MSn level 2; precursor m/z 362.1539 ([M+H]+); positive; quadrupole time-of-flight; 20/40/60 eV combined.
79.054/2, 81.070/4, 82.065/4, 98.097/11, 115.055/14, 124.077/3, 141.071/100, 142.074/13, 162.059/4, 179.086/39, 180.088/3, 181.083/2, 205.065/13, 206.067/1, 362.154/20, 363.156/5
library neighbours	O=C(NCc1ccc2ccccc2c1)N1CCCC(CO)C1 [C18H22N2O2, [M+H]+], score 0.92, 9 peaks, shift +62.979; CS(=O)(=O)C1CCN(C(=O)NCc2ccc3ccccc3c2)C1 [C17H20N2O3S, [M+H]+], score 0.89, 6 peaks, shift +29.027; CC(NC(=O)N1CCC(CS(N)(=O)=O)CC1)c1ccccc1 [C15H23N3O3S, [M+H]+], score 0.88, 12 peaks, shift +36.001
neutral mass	361.1460
candidate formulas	C18H23N3O3S (+1.7 ppm), C9H28N7O2PS2 (-4.8 ppm), C11H24FN3O9 (-8.4 ppm), C12H28NO9P (-9.8 ppm); 77 CHNOPSFCl formulas within 10 ppm
formula	C18H23N3O3S
fragments	141.071 C11H9+, 98.097 C6H12N+, 82.065 C5H8N+
smiles	NS(=O)(=O)CC1CCN(C(=O)NCc2ccc3ccccc3c2)CC1
name	N-[(naphthalen-2-yl)methyl]-4-(sulfamoylmethyl)piperidine-1-carboxamide
